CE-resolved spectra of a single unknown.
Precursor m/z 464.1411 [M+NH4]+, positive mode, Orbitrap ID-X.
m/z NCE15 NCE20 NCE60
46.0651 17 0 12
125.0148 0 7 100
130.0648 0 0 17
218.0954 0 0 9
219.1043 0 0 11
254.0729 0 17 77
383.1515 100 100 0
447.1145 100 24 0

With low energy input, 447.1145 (C22H24ClN2O4S+) is the prominent product ion; with high energy input, 125.0148 (C7H6Cl+) is.
Label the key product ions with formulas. 447.1145 C22H24ClN2O4S+, 130.0648 C9H8N+, 125.0148 C7H6Cl+, 46.0651 C2H8N+. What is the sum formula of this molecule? C22H23ClN2O4S. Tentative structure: O=C(Cn1cc(S(=O)(=O)Cc2ccccc2Cl)c2ccccc21)NCC1CCCO1.
